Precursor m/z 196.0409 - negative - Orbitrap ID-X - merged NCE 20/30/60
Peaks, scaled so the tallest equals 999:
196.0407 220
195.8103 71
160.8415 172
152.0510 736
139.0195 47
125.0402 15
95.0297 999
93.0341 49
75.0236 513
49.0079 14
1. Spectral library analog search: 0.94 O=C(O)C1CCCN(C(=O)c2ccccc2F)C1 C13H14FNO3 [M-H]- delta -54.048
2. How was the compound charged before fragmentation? [M-H]-
3. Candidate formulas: C5H7N7S (-1.0 ppm), C4H9ClFN5O (+1.1 ppm), C12H7NO2 (+2.5 ppm), C9H8FNO3 (-3.3 ppm); 6 CHNOPSFCl formulas within 5 ppm
4. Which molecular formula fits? C9H8FNO3
5. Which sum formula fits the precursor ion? C9H7FNO3-
6. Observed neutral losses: CO2 (carbon dioxide) to 152.0510
7. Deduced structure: O=C(O)CNC(=O)c1cccc(F)c1
